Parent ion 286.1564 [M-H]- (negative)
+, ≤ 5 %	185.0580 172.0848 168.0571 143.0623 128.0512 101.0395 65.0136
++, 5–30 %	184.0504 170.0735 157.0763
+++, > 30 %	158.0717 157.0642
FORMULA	C16H21N3O2
GROUPS	amide; alcohol; benzene ring; pyrazole
SMILES	CC(C)CC(=O)Nc1cc(-c2ccccc2)nn1CCO
INSTRUMENT	Bruker timsTOF Pro 2
COLLISION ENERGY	60 eV
CCS	175.0
